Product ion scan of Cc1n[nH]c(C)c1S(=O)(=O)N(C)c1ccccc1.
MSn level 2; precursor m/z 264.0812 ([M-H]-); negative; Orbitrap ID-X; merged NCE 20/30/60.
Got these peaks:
55.0186:3 94.0535:17[C5H6N2-] 110.0484:10 158.0153:100[C5H6N2O2S-] 264.0818:58[C12H14N3O2S-]
